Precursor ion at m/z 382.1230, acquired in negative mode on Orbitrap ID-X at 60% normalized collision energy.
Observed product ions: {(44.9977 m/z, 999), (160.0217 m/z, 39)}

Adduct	[M+HCOO]-
Candidate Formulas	C10H23Cl2F2N5O (+0.1 ppm), C19H19N3OS (-0.3 ppm), C13H18F3N3O4 (-0.4 ppm), C14H19F4N3S (+3.6 ppm); 28 CHNOPSFCl formulas within 5 ppm
Formula	C19H19N3OS
Smiles	c1ccsc1-c1cncc(CNC(=O)c2cccc(N(C)C)c2)c1
